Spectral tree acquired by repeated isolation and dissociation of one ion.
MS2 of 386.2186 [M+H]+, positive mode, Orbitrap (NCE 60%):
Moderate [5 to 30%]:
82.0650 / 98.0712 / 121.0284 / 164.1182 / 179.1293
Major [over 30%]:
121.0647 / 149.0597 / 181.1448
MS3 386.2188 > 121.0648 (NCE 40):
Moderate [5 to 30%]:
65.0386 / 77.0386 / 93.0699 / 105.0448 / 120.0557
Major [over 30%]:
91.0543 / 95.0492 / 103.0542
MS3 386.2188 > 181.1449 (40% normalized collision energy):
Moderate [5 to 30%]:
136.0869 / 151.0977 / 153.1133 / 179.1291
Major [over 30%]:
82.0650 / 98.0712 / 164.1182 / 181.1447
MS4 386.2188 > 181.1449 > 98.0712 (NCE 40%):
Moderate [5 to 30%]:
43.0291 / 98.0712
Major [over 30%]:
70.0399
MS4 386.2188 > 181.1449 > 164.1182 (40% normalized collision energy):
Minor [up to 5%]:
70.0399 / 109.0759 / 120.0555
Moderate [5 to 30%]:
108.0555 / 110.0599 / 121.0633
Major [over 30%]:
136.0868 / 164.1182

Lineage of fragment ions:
C20H28N5O3+ -(C12H19N5O2)-> C8H9O+
C20H28N5O3+ -(C11H11NO3)-> C9H17N4+ -(C5H9N)-> C4H8N3+
C20H28N5O3+ -(C11H11NO3)-> C9H17N4+ -(H3N)-> C9H14N3+
Question: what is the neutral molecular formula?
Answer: C20H27N5O3
Question: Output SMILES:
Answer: CCOc1ccccc1C(=O)NCC(=O)N1CCC(c2nncn2CC)CC1
